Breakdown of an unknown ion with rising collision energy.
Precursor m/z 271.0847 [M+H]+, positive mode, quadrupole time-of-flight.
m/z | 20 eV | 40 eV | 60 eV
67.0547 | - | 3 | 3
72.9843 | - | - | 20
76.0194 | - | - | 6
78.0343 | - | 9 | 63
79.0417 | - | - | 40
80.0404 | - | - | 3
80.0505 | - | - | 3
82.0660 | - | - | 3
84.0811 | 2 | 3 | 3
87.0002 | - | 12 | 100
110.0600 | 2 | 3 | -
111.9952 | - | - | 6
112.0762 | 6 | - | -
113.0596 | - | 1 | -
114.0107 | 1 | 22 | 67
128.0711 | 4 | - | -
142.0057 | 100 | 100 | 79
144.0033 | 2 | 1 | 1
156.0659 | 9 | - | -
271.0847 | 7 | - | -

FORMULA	C12H15ClN2O3
SMILES	O=C(O)C1CCN(C(=O)c2cc(Cl)cn2C)CC1
